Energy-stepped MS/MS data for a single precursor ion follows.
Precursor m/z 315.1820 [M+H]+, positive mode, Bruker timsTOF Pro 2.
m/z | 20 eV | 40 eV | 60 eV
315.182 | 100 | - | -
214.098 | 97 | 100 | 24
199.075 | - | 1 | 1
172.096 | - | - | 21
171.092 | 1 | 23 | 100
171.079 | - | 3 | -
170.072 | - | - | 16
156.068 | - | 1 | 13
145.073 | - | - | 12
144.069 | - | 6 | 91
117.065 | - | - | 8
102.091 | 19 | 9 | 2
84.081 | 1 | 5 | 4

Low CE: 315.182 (C17H23N4O2+) most intense. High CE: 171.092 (C11H11N2+) most intense.
- Which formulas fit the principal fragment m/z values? 214.098 C12H12N3O+, 171.092 C11H11N2+, 170.072 C10H8N3+, 156.068 C10H8N2+, 144.069 C9H8N2+, 102.091 C5H12NO+
- What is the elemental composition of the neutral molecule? C17H22N4O2
- Assigned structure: CC(NC(=O)N1CCCC1CO)c1cccc(-n2ccnc2)c1
- Any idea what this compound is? (2R)-2-(hydroxymethyl)-N-{1-[3-(1H-imidazol-1-yl)phenyl]ethyl}pyrrolidine-1-carboxamide
